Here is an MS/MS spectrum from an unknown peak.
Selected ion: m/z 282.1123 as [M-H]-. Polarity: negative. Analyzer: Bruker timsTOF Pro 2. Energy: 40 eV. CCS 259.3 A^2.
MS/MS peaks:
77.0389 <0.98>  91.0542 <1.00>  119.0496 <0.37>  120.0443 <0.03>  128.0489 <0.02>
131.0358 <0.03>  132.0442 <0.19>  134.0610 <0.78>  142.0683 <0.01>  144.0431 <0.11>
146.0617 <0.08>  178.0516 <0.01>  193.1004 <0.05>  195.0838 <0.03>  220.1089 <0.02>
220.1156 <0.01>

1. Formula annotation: C17H17NO3
2. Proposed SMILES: O=C(O)CN(CCc1ccccc1)C(=O)c1ccccc1
